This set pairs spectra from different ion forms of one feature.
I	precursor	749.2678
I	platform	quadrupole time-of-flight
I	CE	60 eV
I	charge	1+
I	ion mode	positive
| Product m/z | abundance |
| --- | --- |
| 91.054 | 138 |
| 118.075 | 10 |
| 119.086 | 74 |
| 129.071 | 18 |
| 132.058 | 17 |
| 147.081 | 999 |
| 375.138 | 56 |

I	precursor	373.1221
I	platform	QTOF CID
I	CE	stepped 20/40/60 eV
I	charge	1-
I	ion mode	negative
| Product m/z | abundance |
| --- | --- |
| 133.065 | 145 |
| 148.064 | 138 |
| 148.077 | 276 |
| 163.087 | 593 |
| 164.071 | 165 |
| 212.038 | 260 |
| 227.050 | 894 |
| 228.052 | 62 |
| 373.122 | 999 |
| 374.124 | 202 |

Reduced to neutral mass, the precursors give 374.1303 from 749.2678 as [2M+H]+; 374.1294 from 373.1221 as [M-H]-.
1. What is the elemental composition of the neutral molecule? C19H22N2O4S
2. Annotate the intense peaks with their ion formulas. from the [M-H]- precursor, 227.050 C9H11N2O3S-, 212.038 C9H10NO3S-, 148.077 C9H10NO-, 133.065 C9H9O-
3. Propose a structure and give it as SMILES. CN(C)C(=O)c1ccc(S(=O)(=O)NCC2CCOc3ccccc32)cc1
4. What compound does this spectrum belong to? 4-{[(3,4-dihydro-2H-1-benzopyran-4-yl)methyl]sulfamoyl}-N,N-dimethylbenzamide
